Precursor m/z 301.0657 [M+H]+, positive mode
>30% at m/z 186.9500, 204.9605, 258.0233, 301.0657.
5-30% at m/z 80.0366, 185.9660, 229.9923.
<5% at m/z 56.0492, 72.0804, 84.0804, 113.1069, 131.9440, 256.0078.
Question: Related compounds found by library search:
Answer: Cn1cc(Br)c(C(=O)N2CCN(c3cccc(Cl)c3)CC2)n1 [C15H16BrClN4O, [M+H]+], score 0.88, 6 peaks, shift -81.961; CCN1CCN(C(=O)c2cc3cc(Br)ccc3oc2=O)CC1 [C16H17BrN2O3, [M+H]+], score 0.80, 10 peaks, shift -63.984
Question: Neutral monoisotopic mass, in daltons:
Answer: 300.0586
Question: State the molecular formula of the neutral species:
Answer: C11H17BrN4O
Question: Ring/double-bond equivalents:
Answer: 5
Question: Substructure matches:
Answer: amide, tertiary amine, piperazine, pyrazole, aryl bromide
Question: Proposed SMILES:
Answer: CCN1CCN(C(=O)c2nn(C)cc2Br)CC1
Question: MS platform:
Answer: Orbitrap ID-X, MSn scans merged into one pseudo-MS2
Question: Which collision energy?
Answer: NCE 20/30/40/60 merged
